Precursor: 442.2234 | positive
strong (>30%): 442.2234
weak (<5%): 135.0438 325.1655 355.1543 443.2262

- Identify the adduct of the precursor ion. [M+H]+
- Formula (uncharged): C26H27N5O2
- State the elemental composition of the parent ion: C26H28N5O2+
- Fragment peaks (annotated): 355.1543 C22H19N4O+
- Give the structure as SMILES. COc1ccccc1C(=O)N1CCCC2(C1)Nc1cccnc1N=C2NCc1ccccc1
- Instrument: Orbitrap ID-X
- Collision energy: NCE 20
